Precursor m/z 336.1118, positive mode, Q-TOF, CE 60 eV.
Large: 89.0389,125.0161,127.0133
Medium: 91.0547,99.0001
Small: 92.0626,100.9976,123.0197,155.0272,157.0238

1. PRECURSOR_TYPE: [M+H]+
2. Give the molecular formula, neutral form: C16H18ClN3O3
3. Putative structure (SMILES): CCCn1nc(C(=O)NCc2cc(Cl)ccc2OC)ccc1=O
